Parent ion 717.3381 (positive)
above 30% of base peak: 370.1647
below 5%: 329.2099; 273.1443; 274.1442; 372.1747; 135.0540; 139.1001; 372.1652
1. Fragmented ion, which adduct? [2M+Na]+
2. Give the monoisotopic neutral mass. 347.1746
3. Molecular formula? C20H21N5O
4. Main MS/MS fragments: 370.1647 C20H21N5NaO+
5. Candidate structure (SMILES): Cc1cc(C)n(-c2ccc(C(=O)N(Cc3ccccn3)C3CC3)cn2)n1
6. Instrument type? Bruker timsTOF Pro 2
7. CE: 60 eV
8. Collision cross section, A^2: 268.6
